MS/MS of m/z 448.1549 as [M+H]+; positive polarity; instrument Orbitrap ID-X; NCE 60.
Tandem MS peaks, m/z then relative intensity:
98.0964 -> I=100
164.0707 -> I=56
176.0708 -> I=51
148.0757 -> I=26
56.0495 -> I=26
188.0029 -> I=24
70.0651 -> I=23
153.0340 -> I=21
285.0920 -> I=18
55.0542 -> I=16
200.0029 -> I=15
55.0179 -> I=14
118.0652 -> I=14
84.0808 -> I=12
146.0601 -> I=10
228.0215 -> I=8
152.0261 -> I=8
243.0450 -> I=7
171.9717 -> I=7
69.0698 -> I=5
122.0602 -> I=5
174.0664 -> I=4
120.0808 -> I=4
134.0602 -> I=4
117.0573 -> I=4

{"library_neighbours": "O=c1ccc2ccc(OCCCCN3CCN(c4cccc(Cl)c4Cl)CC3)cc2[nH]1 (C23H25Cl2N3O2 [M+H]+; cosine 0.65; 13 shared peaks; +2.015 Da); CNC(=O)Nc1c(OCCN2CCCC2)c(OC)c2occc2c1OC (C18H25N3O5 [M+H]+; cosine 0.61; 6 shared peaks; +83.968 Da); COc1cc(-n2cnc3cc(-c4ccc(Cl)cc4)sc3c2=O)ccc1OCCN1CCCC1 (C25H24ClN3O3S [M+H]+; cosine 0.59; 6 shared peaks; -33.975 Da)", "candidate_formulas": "C23H27Cl2N3O2 (-0.9 ppm), C23H22N5O3P (+3.6 ppm), C20H27ClFNO7 (+3.6 ppm); 106 CHNOPSFCl formulas within 5 ppm", "formula": "C23H27Cl2N3O2", "precursor_ion": "C23H28Cl2N3O2+", "class": "Piperazines", "smiles": "O=C1CCc2ccc(OCCCCN3CCN(c4cccc(Cl)c4Cl)CC3)cc2N1", "name": "Aripiprazole"}
